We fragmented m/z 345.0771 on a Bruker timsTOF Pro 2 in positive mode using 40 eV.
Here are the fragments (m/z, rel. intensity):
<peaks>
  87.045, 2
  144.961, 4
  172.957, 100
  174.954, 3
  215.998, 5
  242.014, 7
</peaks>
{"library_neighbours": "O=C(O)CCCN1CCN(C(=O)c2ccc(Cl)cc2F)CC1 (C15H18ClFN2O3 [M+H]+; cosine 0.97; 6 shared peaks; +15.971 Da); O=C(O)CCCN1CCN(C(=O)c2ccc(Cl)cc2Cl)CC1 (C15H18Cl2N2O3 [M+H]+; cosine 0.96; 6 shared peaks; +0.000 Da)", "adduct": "[M+H]+", "neutral_mass": "344.0694", "candidate_formulas": "C15H18Cl2N2O3 (+1.1 ppm), C22H16S2 (+1.4 ppm), C10H11F2N8O2P (-3.6 ppm), C13H17Cl2F3N2O (+8.2 ppm); 117 CHNOPSFCl formulas within 10 ppm", "formula": "C15H18Cl2N2O3", "rdbe": "7", "groups": "carboxylic acid; amide; tertiary amine; benzene ring; piperazine; aryl chloride", "smiles": "O=C(c1c(Cl)cccc1Cl)N1CCN(CCCC(=O)O)CC1"}
